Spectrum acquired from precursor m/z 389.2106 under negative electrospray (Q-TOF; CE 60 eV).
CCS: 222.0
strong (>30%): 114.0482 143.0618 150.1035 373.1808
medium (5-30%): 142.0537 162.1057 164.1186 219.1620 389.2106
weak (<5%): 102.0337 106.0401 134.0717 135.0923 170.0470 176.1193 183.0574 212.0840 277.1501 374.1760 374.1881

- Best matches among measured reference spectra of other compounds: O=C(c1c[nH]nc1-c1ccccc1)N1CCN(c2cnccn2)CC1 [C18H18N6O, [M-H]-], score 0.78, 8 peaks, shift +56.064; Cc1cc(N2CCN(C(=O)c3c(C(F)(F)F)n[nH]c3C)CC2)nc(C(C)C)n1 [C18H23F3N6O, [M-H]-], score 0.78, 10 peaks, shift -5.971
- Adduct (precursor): [M-H]-
- Empirical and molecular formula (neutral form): C22H26N6O
- Fragment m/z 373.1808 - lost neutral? CH4
- Structural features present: amide, benzene ring, piperazine, pyrazole, pyrimidine
- Candidate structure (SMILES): Cc1cc(N2CCN(C(=O)c3c[nH]nc3-c3ccccc3)CC2)nc(C(C)C)n1
- Name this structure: 4-methyl-6-[4-(3-phenyl-1H-pyrazole-4-carbonyl)piperazin-1-yl]-2-(propan-2-yl)pyrimidine
